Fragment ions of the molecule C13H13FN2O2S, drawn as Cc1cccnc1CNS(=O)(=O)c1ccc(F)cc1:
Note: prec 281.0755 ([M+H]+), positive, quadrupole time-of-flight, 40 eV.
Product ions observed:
# Peak m/z,intensity,Ion
106.065,100,C7H8N+
79.055,23,C6H7+
95.029,18,C6H4F+
77.039,17,C6H5+
121.076,9,C7H9N2+
142.997,4,C6H4FOS+
93.058,4,
78.034,3,C5H4N+
94.065,3,C6H8N+
91.054,3,C7H7+
120.069,3,C7H8N2+
105.057,3,C7H7N+
CCS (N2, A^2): 160.1
